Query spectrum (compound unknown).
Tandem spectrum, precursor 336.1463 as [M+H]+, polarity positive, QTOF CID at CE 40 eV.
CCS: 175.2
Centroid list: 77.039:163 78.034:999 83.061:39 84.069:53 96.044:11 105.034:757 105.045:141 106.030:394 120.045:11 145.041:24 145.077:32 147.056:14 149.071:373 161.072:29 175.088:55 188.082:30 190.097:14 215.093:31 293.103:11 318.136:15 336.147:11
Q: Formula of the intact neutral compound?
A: C18H17N5O2
Q: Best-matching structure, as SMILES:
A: N1(c2noc(-c3ccccc3)n2)CCN(C(=O)c2ccccn2)CC1
